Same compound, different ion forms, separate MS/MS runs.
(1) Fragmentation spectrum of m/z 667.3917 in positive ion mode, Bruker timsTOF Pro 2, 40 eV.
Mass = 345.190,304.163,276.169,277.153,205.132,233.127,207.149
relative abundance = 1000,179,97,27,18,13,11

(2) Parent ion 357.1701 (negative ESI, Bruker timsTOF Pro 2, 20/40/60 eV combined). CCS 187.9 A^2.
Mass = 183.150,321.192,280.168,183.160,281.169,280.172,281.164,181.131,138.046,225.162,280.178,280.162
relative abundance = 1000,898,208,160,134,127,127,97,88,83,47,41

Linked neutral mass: 322.2012 from 667.3917 as [2M+Na]+; 322.2007 from 357.1701 as [M+Cl]-
{"formula": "C16H26N4O3", "fragments": "from the [2M+Na]+ precursor, 345.190 C16H26N4NaO3+", "smiles": "Cc1noc(C)c1NC(=O)N1CCCC(CNC(=O)C(C)C)C1"}
